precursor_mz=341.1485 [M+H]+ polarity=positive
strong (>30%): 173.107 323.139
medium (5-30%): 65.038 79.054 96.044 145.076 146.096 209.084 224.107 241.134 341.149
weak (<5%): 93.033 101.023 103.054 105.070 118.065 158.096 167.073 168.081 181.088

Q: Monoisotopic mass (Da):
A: 340.1423
Q: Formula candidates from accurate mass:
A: C12H17FN8O3 (+1.3 ppm), C19H20N2O4 (-3.2 ppm), C15H16N8O2 (+4.7 ppm); 30 CHNOPSFCl formulas within 5 ppm
Q: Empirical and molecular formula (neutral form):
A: C19H20N2O4
Q: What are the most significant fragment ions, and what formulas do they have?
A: 323.139 C19H19N2O3+; 241.134 C15H17N2O+; 224.107 C15H14NO+; 209.084 C14H11NO+; 173.107 C11H13N2+; 145.076 C9H9N2+; 96.044 C5H6NO+; 79.054 C6H7+
Q: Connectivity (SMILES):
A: CCc1ccc(C2CC(c3ccco3)=NN2C(=O)CCC(=O)O)cc1
Q: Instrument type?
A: Orbitrap ID-X
Q: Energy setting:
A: stepped or merged NCE 15/20/60
